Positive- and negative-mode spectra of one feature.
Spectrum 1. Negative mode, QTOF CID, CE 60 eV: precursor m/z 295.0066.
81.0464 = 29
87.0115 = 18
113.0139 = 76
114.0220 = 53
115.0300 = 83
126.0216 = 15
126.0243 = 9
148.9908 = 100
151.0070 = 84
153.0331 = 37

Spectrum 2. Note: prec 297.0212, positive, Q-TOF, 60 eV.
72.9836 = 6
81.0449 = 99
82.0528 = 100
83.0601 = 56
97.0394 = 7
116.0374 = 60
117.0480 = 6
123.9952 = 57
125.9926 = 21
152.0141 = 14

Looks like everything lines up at 296.0139 from 295.0066 as [M-H]-, 296.0139 from 297.0212 as [M+H]+ neutral.
- Which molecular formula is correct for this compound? C11H9ClN4O2S
- Key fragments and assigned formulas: from the [M+H]+ precursor, 123.9952 C6H3ClN+, 116.0374 C7H4N2+, 83.0601 C4H7N2+, 82.0528 C4H6N2+, 81.0449 C4H5N2+
- What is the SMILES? c1(NS(=O)(=O)c2cnn(C)c2)cc(Cl)ccc1C#N
